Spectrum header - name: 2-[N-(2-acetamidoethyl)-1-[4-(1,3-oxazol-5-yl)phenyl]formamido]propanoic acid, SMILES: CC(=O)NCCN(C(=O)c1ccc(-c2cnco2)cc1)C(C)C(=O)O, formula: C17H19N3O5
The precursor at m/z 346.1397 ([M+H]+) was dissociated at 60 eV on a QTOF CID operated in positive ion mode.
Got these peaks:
86.0603/19 | 89.0388/100 | 116.0496/31 | 117.0338/13 | 144.0446/16 | 157.0965/4 | 172.0403/27
